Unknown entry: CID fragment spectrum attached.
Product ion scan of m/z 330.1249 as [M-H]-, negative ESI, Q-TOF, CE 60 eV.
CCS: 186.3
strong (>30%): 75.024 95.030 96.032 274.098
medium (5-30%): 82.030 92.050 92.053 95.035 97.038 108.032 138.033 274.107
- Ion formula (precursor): C17H17FN3O3-
- Neutral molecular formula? C17H18FN3O3
- Can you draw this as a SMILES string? Cc1cc(NC(=O)C2CCN(C(=O)c3ccccc3F)CC2)no1
